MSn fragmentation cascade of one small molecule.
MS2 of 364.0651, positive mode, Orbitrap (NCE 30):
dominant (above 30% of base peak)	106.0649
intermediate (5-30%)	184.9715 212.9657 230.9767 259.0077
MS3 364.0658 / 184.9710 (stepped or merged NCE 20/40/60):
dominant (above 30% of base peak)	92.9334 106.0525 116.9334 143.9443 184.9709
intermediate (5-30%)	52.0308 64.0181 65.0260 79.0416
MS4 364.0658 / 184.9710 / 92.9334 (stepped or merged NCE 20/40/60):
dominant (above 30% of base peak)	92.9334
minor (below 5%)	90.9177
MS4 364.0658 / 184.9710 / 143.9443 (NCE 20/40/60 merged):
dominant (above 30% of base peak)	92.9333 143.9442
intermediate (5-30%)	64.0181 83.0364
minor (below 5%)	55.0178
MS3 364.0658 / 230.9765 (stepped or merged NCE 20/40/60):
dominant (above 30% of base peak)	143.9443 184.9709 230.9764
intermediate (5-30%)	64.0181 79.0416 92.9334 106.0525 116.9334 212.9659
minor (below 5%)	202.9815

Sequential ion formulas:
C16H19BrN3O2+, minus C10H13NO2 gives C6H6BrN2+, minus C2H3N gives C4H3BrN+
C16H19BrN3O2+, minus C9H11N gives C7H8BrN2O2+
Adduct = [M+H]+
Formula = C16H18BrN3O2
Smiles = Brc1ccc(N(C)CCc2ccccn2)nc1C(=O)OCC
